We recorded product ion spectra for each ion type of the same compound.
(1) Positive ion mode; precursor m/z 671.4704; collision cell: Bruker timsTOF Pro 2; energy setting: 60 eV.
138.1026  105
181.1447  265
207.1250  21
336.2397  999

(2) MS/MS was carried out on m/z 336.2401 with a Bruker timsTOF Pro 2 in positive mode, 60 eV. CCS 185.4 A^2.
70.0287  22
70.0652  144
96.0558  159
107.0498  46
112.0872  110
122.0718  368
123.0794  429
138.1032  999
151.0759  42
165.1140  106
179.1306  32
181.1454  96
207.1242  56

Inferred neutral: 335.2316 from 671.4704 as [2M+H]+; 335.2328 from 336.2401 as [M+H]+
Neutral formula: C17H29N5O2. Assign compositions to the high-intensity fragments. from the [M+H]+ precursor, 138.1032 C7H12N3+; 123.0794 C8H11O+; 122.0718 C6H8N3+; 96.0558 C4H6N3+; 70.0652 C4H8N+. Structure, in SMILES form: CC1CC(CNC(=O)N2CCn3c(C(C)C)nnc3C2C)CCO1.
